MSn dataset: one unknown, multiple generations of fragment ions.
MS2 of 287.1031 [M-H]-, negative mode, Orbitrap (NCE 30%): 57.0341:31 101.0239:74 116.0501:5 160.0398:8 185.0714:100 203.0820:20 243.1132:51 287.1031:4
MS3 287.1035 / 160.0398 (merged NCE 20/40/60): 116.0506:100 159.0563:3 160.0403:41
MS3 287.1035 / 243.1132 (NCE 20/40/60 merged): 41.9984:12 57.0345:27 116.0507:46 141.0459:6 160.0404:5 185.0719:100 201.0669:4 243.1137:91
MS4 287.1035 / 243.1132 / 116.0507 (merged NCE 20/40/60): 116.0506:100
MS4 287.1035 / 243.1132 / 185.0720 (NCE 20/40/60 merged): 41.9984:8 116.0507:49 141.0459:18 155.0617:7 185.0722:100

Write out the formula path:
C15H15N2O4-, minus CO2 gives C14H15N2O2-, minus C6H9NO2 gives C8H6N-
C15H15N2O4-, minus CO2 gives C14H15N2O2-, minus C3H6O gives C11H9N2O-
Formula	C15H16N2O4
Smiles	O=C(O)CC1COCCN1C(=O)c1cccc2cc[nH]c12
